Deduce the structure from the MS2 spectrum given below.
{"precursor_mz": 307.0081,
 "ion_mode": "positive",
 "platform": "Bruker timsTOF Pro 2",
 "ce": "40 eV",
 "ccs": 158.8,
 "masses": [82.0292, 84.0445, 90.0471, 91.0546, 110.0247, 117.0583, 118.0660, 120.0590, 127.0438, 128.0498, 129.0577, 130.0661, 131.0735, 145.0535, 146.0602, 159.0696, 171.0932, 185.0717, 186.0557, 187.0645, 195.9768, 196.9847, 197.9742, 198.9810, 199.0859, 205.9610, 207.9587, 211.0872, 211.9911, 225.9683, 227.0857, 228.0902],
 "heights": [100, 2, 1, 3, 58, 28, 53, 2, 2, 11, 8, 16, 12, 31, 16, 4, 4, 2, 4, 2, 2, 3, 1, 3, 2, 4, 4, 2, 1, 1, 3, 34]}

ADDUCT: [M+H]+
FORMULA: C13H11BrN2O2
SMILES: Cc1cc(C(=O)N2CCc3ccc(Br)cc32)on1
NAME: 6-bromo-1-(3-methyl-1,2-oxazole-5-carbonyl)-2,3-dihydro-1H-indole
